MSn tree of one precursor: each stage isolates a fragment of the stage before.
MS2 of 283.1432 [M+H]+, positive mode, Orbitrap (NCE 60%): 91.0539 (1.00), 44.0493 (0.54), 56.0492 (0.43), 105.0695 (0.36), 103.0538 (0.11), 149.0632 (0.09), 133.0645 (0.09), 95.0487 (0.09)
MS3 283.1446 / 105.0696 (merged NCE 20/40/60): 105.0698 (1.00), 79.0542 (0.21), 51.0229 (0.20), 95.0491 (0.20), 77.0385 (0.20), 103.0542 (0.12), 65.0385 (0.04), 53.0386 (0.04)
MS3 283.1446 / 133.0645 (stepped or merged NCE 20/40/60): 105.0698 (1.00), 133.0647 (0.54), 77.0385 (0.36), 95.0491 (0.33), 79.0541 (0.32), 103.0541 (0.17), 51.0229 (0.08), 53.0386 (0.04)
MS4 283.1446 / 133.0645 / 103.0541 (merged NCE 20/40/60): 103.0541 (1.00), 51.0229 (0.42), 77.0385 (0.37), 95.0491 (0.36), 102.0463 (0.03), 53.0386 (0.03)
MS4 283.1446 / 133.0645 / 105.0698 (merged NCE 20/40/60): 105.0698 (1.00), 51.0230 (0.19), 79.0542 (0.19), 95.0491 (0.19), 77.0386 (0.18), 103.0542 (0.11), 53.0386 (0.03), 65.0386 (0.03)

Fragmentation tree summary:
C17H19N2O2+, minus C9H10N2O2 gives C8H9+
C17H19N2O2+, minus C8H10N2O gives C9H9O+, minus CH2O gives C8H7+
C17H19N2O2+, minus C8H10N2O gives C9H9O+, minus CO gives C8H9+
{"formula": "C17H18N2O2", "smiles": "O=C(NCc1ccccc1)N1CCOc2ccccc2C1"}
